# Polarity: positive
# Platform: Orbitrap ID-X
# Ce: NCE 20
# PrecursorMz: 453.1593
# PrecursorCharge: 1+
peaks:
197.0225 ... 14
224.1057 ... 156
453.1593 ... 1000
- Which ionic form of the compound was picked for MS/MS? [M+H]+
- Give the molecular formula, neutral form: C23H24N4O4S
- Into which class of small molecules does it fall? Imidazoles
- Structure, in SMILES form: CCOc1ccc(S(=O)(=O)Nc2ccc(-c3cn4ccc(C)nc4n3)cc2)c(OCC)c1
